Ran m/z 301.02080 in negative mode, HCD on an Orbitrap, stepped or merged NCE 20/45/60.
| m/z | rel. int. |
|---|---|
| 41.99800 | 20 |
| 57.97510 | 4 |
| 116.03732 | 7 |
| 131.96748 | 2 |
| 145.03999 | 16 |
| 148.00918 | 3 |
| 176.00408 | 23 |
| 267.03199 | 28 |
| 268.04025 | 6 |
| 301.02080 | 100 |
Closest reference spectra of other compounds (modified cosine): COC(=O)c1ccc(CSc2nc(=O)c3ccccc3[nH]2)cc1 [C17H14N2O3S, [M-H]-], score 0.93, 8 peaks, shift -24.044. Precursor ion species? [M-H]-. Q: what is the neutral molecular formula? C15H11ClN2OS. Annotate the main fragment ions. 145.03999 C8H5N2O-, 116.03732 C7H4N2-, 41.99800 CNO-. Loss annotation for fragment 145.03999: C7H5ClS. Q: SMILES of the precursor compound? c1ccc(Cl)cc1CSc1nc(=O)c2ccccc2[nH]1.
